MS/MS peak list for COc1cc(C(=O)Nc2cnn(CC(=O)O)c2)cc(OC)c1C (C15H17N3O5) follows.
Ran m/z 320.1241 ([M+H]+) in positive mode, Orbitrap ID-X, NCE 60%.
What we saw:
58.029	5
65.039	5
67.054	8
79.054	6
80.062	7
91.054	100	C7H7+
93.070	21	C7H9+
95.049	20
103.054	5	C8H7+
108.057	22	C7H8O+
109.065	35	C7H9O+
119.060	7
121.028	6
122.035	12	C5H4N3O+
123.080	59	C8H11O+
136.052	33	C8H8O2+
138.068	20	C8H10O2+
153.091	5	C9H13O2+
169.086	39
179.070	55	C10H11O3+
